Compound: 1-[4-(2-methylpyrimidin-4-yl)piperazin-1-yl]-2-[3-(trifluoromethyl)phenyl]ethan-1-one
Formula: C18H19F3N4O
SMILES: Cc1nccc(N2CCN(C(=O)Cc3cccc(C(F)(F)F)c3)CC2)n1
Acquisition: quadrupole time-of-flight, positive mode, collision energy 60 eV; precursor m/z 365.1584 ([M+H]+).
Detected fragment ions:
large [30-100%]: 136.088 159.042 [C8H6F3+]. medium [5-30%]: 94.053 [C5H6N2+] 95.061 [C5H7N2+] 109.046 109.076 [C6H9N2+] 110.072 122.072 123.079 165.052 185.058 256.096 [C13H13F3NO+].
Collision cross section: 175.9
